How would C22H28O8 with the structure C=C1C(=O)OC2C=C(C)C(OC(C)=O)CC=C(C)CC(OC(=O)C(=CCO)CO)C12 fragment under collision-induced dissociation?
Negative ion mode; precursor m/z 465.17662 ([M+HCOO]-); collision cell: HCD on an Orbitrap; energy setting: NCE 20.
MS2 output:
large (above 30% of base peak): 44.99783 131.03464
medium (5-30%): 59.01347 83.01346 113.02412
small (below 5%): 95.01361 245.11655 297.14844 389.15939
